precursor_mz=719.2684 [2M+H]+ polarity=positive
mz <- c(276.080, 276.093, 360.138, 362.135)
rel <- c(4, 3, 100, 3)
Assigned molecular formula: C18H21N3O3S
What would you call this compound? 4-(3-cyclopropylmorpholine-4-carbonyl)-N-(4-methoxyphenyl)-1,3-thiazol-2-amine
Annotated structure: COc1ccc(Nc2nc(C(=O)N3CCOCC3C3CC3)cs2)cc1
Which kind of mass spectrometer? Bruker timsTOF Pro 2
Energy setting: 20 eV
Collision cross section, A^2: 276.4
